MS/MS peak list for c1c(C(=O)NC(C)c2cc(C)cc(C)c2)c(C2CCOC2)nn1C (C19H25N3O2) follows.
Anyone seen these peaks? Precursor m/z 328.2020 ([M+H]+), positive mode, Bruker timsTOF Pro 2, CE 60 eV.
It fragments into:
30-100%: [91.0549 [C7H7+] 105.0704 [C8H9+] 115.0546 [C9H7+] 117.0705 [C9H9+] 118.0779 [C9H10+] 131.0859 [C10H11+] 133.1016 [C10H13+]]
5-30%: [92.0499 [C6H6N+] 95.0607 [C5H7N2+] 123.0556 [C6H7N2O+] 123.0927 [C7H11N2+] 133.0767 [C8H9N2+]]
